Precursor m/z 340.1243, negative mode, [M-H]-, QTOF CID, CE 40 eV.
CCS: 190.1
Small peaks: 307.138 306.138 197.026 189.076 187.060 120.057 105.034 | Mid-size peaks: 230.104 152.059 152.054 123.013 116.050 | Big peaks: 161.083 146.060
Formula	C17H19N5OS
Rdbe	11
Smiles	Cc1nn(C)c2ncc(NC(=O)CN3CCc4sccc4C3)cc12
